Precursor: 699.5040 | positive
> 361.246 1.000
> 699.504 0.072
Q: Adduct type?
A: [2M+Na]+
Q: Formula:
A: C19H34N2O3
Q: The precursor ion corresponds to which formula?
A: C38H68N4NaO6+
Q: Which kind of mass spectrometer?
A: Bruker timsTOF Pro 2
Q: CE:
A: 20 eV
Q: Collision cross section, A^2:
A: 255.3
